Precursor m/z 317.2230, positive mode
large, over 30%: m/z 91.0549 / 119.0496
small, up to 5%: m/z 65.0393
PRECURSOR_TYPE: [M+H]+
Q: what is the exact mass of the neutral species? 316.2151
Possible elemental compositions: C12H28N8S (-0.1 ppm), C19H28N2O2 (+2.0 ppm), C18H33ClO2 (-3.7 ppm); 12 CHNOPSFCl formulas within 10 ppm
Elemental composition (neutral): C19H28N2O2
Write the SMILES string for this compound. C(=O)(c1ccccc1C)N1CCC(O)(CN2CCCCC2)CC1
Which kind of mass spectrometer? Bruker timsTOF Pro 2
Collision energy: 60 eV
Collision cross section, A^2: 184.0
